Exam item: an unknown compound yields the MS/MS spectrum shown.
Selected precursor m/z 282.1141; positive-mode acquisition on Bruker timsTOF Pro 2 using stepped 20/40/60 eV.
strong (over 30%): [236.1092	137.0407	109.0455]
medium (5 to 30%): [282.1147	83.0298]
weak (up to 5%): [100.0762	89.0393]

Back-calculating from [M+H]+, 282.1141 - 1.0073 yields a neutral mass of 281.1068 Da.
Formula: C14H16FNO4, +1.7 ppm, RDBE 7 (one of 25 candidates at 10 ppm).
Explained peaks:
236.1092 C13H15FNO2+, loss of formic acid (or H2O + CO) (CH2O2)
137.0407 C8H6FO+, loss of C6H11NO3
109.0455 C7H6F+, loss of C7H11NO4; fluorobenzyl
Here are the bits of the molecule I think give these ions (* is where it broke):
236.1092 *C1(C)CN(C(=O)c2cc(C)ccc2F)CCO1
137.0407 *C(=O)c1cc(C)ccc1F
109.0455 *c1cc(C)ccc1F
What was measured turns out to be Cc1ccc(F)c(C(=O)N2CCOC(C)(C(=O)O)C2)c1, i.e. C14H16FNO4.
